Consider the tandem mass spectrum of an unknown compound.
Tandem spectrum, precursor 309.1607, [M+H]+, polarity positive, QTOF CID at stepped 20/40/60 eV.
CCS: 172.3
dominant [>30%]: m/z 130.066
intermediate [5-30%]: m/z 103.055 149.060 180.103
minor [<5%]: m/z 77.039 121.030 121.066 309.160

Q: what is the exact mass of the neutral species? 308.1525
Which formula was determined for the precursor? C19H21N2O2+
Which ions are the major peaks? 180.103 C10H14NO2+; 149.060 C9H9O2+; 130.066 C9H8N+
Identify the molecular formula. C19H20N2O2
What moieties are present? amide; benzene ring; indole
Structure, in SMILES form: CCOc1ccccc1C(=O)N(C)Cc1cccc2[nH]ccc12
